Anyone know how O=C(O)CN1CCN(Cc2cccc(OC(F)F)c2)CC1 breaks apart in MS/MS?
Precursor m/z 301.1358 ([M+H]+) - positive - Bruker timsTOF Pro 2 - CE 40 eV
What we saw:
ABUNDANT (above 30% of base peak)	157.0471
LESS ABUNDANT (5-30%)	109.0457, 107.0501, 84.0687
LOW ABUNDANCE (below 5%)	99.0923, 83.0609, 83.0296
